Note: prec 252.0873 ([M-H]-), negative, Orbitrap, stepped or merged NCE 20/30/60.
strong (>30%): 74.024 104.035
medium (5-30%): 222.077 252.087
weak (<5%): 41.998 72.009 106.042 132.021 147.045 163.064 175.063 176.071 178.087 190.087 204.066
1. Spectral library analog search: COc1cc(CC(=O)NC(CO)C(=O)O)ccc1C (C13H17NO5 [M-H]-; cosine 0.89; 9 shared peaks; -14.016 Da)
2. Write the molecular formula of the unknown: C12H15NO5
3. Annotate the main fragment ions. 222.077 C11H12NO4-; 104.035 C3H6NO3-; 74.024 C2H4NO2-
4. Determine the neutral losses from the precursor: CH2O (formaldehyde) to 222.077
5. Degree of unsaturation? 6
6. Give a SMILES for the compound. COc1ccc(CC(=O)NC(CO)C(=O)O)cc1
